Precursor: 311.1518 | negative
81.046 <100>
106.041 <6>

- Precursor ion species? [M-H]-
- Predicted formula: C17H20N4O2
- Which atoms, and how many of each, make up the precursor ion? C17H19N4O2-
- Proposed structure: C1C(=O)N(C)C(c2ccccc2)C1CNC(=O)c1cn[nH]c1C
- Instrument: Bruker timsTOF Pro 2
- Collision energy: 60 eV
- CCS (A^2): 179.1
